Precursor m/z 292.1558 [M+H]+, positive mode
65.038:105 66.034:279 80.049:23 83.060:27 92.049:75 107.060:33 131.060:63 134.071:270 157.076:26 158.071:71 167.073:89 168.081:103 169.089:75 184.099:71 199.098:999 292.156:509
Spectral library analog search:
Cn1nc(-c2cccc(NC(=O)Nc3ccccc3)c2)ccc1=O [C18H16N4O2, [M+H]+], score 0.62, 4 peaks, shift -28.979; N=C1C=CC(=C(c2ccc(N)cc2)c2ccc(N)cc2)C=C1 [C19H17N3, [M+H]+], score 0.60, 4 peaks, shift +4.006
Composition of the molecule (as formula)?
C17H17N5
Elucidated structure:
n1c(N)cc(C)nc1Nc1ccc(Nc2ccccc2)cc1
Instrument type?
Orbitrap ID-X, MSn scans merged into one pseudo-MS2
CE:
stepped or merged NCE 20/40/60
